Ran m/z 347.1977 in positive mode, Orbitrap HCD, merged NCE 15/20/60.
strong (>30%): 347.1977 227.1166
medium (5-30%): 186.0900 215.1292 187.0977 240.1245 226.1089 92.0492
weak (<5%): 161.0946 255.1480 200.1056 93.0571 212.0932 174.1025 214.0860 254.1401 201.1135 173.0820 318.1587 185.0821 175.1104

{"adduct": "[M+H]+", "formula": "C20H22N6", "name": "8,10-dimethyl-2-propyl-N-(pyridin-3-ylmethyl)pyrido[2',3':3,4]pyrazolo[1,5-a]pyrimidin-4-amine", "smiles": "CCCc1cc(NCc2cccnc2)n2nc3nc(C)cc(C)c3c2n1"}
